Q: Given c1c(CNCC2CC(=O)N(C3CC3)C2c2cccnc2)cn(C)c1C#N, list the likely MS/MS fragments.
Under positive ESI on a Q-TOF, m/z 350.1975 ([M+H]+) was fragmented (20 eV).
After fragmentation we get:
Big peaks, over 30%: 119.061 [C7H7N2+]
Mid-size peaks, 5 to 30%: 350.198 [C20H24N5O+] 240.114 [C14H14N3O+] 269.140 [C15H17N4O+]
Small peaks, up to 5%: 217.134 [C13H17N2O+] 146.071 [C8H8N3+] 293.140 [C17H17N4O+]
